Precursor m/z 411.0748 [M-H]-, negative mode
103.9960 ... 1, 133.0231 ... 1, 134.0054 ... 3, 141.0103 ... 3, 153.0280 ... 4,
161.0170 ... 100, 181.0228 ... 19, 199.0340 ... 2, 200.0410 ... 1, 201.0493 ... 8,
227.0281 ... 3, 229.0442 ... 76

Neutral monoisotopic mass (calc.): 412.0817. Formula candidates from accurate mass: C17H15F3N4O3S (+0.9 ppm), C12H19ClF2N8S2 (-2.4 ppm), C13H17N8O4PS (-2.5 ppm), C21H20Cl2F2O2 (+3.0 ppm), C16H18Cl2F4N4 (-5.8 ppm); 256 CHNOPSFCl formulas within 10 ppm. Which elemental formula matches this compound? C17H15F3N4O3S. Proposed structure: Cc1nc(-c2ccco2)nc2sc(C(=O)NCC(=O)NCC(F)(F)F)c(C)c12. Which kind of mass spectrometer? Bruker timsTOF Pro 2. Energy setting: 40 eV. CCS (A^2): 197.0.
